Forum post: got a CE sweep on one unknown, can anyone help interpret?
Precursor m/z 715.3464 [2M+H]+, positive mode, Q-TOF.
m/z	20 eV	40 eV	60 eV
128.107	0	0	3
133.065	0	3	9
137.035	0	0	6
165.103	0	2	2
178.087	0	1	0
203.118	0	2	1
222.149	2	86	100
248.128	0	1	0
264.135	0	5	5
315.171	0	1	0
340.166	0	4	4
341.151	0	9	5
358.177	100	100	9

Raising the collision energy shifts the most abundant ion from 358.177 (C19H24N3O4+) to 222.149 (C13H20NO2+).
FRAGMENTS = 358.177 C19H24N3O4+, 222.149 C13H20NO2+
FORMULA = C19H23N3O4
SMILES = CC1(C)CN(C(=O)c2cc(C(N)=O)c[nH]2)CC(COc2ccccc2)O1
